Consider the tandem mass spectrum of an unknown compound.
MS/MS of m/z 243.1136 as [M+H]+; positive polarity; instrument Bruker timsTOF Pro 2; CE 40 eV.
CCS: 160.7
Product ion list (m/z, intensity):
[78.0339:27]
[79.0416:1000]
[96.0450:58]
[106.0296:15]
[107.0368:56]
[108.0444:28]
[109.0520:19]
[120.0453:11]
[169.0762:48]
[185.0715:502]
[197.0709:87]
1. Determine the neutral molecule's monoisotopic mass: 242.1055
2. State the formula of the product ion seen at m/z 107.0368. C6H5NO+
3. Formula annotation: C14H14N2O2
4. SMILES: CCOc1ccccc1NC(=O)c1ccncc1
